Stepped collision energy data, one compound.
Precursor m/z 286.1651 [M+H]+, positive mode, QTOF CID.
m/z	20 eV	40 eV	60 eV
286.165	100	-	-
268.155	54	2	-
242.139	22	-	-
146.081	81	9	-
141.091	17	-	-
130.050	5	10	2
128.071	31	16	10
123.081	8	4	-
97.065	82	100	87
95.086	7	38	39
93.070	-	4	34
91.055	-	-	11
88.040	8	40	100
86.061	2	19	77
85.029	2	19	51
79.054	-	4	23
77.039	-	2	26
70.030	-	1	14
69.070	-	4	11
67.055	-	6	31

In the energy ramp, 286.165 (C14H24NO5+) starts as the base peak and 88.040 (C3H6NO2+) ends as it.
Elemental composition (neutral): C14H23NO5. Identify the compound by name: 2-[4-(2,4,5-trimethyloxolane-3-carbonyl)morpholin-2-yl]acetic acid. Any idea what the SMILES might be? C1C(CC(=O)O)OCCN1C(=O)C1C(C)OC(C)C1C.
